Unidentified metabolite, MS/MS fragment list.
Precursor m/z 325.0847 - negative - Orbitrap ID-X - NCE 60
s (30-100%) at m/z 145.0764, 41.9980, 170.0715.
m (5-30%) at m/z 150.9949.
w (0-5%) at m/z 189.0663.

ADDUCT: [M-H]-
FORMULA: C17H15ClN4O
SMILES: Cc1ccc2nc(C)c(C(=O)NN=Cc3cccc(Cl)c3)n2c1
